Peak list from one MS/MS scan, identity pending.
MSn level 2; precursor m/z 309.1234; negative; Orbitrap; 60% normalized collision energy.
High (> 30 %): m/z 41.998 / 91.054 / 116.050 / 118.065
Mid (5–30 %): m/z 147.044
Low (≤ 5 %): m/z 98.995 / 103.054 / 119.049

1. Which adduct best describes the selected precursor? [M-H]-
2. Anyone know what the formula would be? C18H18N2O3
3. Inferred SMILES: O=C(O)C(Cc1ccccc1)NC(=O)N1CCc2ccccc21
